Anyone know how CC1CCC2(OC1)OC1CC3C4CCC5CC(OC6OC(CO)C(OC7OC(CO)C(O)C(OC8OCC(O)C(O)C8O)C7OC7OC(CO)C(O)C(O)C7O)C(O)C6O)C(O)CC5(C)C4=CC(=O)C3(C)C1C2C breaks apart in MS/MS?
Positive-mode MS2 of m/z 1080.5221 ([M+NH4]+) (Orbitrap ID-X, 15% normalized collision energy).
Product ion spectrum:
|m/z|интенсивность|отнесение|
|-----|-----|-----|
|163.060|0.05|C6H11O5+|
|295.103|0.29||
|325.113|0.28|C12H21O10+|
|445.295|1.00|C27H41O5+|
|607.348|0.38|C33H51O10+|
